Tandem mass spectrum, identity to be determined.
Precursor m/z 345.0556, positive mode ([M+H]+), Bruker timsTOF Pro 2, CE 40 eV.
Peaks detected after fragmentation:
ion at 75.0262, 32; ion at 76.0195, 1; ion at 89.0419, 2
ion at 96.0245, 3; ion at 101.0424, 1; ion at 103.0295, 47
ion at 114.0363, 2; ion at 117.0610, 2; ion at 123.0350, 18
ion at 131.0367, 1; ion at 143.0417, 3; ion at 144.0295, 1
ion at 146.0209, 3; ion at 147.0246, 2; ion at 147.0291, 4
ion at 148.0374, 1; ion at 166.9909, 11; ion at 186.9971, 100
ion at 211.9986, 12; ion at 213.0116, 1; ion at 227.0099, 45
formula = C11H15F3N2O3S2
groups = alcohol, sulfonamide, thioether, pyridine, trifluoromethyl
smiles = CSC(CO)C(C)NS(=O)(=O)c1cccnc1C(F)(F)F
